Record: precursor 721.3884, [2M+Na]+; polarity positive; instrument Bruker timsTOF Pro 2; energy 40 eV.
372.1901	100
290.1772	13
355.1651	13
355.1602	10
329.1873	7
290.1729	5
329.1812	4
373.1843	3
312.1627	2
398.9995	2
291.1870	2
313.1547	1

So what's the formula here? C18H27N3O4. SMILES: CCOc1ccccc1OC1CCN(CCCC(=O)NC(N)=O)CC1.
